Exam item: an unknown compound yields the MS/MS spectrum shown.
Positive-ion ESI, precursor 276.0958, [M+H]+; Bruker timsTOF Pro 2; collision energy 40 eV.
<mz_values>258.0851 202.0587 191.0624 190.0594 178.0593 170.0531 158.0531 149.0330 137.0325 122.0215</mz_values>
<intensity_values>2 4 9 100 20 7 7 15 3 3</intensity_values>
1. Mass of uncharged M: 275.0882
2. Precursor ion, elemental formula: C11H13F3N3O2+
3. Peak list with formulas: 190.0594 C7H7F3N3+, 178.0593 C6H7F3N3+, 149.0330 C5H4F3N2+
4. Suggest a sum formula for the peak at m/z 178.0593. C6H7F3N3+
5. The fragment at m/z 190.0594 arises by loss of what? C4H6O2
6. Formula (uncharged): C11H12F3N3O2
7. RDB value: 6
8. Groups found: carboxylic acid; aniline nitrogen; pyrimidine; trifluoromethyl
9. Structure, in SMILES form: Cc1nc(NCC2(C(=O)O)CC2)cc(C(F)(F)F)n1
10. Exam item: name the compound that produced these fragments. 1-({[2-methyl-6-(trifluoromethyl)pyrimidin-4-yl]amino}methyl)cyclopropane-1-carboxylic acid
